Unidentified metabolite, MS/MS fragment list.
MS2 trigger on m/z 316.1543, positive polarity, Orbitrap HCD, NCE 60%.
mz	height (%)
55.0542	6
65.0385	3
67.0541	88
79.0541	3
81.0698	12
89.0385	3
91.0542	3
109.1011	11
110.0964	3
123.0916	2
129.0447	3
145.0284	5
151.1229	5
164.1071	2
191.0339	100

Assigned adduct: [M+H]+. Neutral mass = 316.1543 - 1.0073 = 315.1470 Da.
My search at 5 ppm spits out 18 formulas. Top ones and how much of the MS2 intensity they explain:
C18H21NO4 -0.1 ppm, 96%
C9H23FN5O4P -0.5 ppm, 89%
C16H23F2NOS +0.6 ppm, 94%
C8H19F2N7O4 +1.2 ppm, 91%
C19H17N5 -4.4 ppm, 57%
With C18H21NO4, the peak at m/z 145.0284 becomes C9H5O2+; with C16H23F2NOS it stays unassigned.
We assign C18H21NO4, which fits the MS/MS peaks best (-0.1 ppm; RDBE = 9).
The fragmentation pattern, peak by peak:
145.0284 C9H5O2+, loss of C9H17NO2
109.1011 C8H13+, loss of C10H9NO4
81.0698 C6H9+, loss of C12H13NO4
67.0541 C5H7+, loss of C13H15NO4
65.0385 C5H5+, loss of C13H17NO4
55.0542 C4H7+, loss of C14H15NO4
Interpreted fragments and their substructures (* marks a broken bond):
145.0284 *c1cc2ccccc2oc1=O
109.1011 *CC1(*)CCCCCC1
81.0698 *CCCCCC*
Our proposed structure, O=C(NCC1(O)CCCCCC1)c1cc2ccccc2oc1=O, matches the formula C18H21NO4.
